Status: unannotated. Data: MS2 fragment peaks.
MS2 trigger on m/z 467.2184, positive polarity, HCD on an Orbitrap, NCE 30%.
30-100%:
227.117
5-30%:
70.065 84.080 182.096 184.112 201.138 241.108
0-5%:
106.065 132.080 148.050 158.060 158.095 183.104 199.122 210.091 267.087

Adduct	[M+H]+
Formula	C27H26N6O2
Groups	urea; benzene ring; pyridine; indole; piperidine
Smiles	O=C(Nc1cccc(Cn2nc3ccccn3c2=O)c1)N1CCCC(c2cc3ccccc3[nH]2)C1
